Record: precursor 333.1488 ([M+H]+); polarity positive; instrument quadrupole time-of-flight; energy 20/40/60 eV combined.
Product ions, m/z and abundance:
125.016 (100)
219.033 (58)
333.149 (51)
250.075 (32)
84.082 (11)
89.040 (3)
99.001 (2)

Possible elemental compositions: C11H25FN2O6S (-0.6 ppm), C17H21ClN4O (+3.4 ppm), C11H22F2N2O7 (+6.1 ppm); 56 CHNOPSFCl formulas within 10 ppm. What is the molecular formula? C17H21ClN4O. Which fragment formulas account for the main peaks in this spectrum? 250.075 C12H13ClN3O+; 219.033 C11H8ClN2O+; 125.016 C7H6Cl+; 89.040 C7H5+; 84.082 C5H10N+. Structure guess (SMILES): CN(C(=O)c1cnn(Cc2ccccc2Cl)c1)C1CCNCC1.
